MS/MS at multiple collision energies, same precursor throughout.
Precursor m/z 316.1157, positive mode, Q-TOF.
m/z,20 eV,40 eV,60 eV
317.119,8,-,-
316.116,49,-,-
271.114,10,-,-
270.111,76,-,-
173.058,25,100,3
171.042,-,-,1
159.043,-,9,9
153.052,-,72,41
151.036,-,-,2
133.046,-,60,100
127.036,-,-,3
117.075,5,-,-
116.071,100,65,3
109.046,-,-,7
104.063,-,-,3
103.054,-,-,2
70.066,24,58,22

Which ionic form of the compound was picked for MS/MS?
[M+H]+
Major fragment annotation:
270.111 C14H15F3NO+; 173.058 C9H8F3+; 116.071 C5H10NO2+; 70.066 C4H8N+
Give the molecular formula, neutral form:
C15H16F3NO3
What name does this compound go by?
(2R)-1-{3-[4-(trifluoromethyl)phenyl]propanoyl}pyrrolidine-2-carboxylic acid
What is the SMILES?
O=C(O)C1CCCN1C(=O)CCc1ccc(C(F)(F)F)cc1
